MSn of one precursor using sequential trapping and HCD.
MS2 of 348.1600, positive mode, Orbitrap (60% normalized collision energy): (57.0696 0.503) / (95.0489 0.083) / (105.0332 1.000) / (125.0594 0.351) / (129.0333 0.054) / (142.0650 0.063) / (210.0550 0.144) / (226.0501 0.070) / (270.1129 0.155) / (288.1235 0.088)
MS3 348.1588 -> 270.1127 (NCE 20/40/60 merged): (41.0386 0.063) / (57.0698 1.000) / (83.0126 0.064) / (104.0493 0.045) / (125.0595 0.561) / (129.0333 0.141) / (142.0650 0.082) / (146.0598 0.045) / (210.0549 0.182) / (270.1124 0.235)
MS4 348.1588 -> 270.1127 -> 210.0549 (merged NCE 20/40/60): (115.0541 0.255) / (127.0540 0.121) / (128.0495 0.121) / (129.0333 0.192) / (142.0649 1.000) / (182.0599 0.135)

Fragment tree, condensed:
C22H22NO3+ -(C6H6)-> C16H16NO3+ -(C3H8O)-> C13H8NO2+
{"adduct": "[M+H]+", "formula": "C22H21NO3", "smiles": "CCCCc1c(O)[nH]c(-c2ccccc2)c(C(=O)c2ccccc2)c1=O"}
